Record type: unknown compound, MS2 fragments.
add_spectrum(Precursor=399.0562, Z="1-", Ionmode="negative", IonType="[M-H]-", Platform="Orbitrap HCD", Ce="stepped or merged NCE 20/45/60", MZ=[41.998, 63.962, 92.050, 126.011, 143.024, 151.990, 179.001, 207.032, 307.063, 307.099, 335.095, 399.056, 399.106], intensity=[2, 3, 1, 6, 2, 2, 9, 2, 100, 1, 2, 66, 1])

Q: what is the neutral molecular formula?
C20H17ClN2O3S
What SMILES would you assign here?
O=C(Nc1ccc(Cl)c(N2CCCS2(=O)=O)c1)c1cccc2ccccc12
